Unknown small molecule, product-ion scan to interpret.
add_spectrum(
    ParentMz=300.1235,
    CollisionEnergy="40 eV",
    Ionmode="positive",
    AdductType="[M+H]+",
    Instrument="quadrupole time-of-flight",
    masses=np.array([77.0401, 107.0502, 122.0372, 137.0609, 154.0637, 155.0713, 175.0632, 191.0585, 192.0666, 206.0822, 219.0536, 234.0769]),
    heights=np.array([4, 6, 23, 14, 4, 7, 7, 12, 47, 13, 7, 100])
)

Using [M+H]+, the arithmetic 300.1235 - 1.0073 gives 299.1162 Da for M.
34 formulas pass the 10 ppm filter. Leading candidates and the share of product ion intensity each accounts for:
C10H17N7O2S -0.7 ppm, 98%
C17H17NO4 +1.6 ppm, 98%
C10H14FN7O3 +6.7 ppm, 97%
Candidate C17H17NO4 preferred (+1.6 ppm, RDBE 10); candidates such as C10H17N7O2S achieve the same coverage only with more heteroatom kinds.
Interpreting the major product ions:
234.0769 C12H12NO4+, loss of C5H6
206.0822 C11H12NO3+, loss of C6H6O
192.0666 C10H10NO3+, loss of C7H8O
137.0609 C8H9O2+, loss of C9H9NO2
122.0372 C7H6O2+, loss of C10H12NO2
Match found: C17H17NO4 / COc1cc(OC)cc(N2C(=O)C3C4C=CC(C4)C3C2=O)c1
